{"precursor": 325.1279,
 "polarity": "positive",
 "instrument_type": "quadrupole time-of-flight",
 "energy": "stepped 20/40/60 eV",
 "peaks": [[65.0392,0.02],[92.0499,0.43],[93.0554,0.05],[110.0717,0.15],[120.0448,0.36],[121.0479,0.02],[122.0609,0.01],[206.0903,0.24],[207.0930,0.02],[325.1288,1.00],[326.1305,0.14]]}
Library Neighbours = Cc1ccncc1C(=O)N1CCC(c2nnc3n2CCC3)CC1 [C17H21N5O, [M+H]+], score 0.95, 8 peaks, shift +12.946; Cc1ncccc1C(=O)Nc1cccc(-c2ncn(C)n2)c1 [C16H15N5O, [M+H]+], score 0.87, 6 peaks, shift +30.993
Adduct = [M+H]+
Neutral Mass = 324.1198
Formula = C15H15F3N4O
Name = 2-methyl-3-[2-methyl-7-(trifluoromethyl)-4H,5H,6H,7H-pyrazolo[1,5-a]pyrimidine-4-carbonyl]pyridine
Smiles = Cc1cc2n(n1)C(C(F)(F)F)CCN2C(=O)c1cccnc1C
